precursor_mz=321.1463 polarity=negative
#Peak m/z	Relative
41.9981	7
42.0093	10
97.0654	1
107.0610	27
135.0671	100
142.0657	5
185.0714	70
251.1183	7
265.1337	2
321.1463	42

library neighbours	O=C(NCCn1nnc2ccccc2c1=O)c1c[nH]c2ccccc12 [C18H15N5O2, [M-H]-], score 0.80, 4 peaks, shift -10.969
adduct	[M-H]-
candidate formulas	C17H18N6O (-2.0 ppm), C14H27O6P (-2.9 ppm), C15H27ClO5 (-3.5 ppm); 19 CHNOPSFCl formulas within 5 ppm
formula	C17H18N6O
groups	amide, benzene ring, pyridine
smiles	Cc1ccnc2ccc(C(=O)NC3(c4nn[nH]n4)CCCC3)cc12
instrument	Orbitrap ID-X
collision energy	NCE 30%
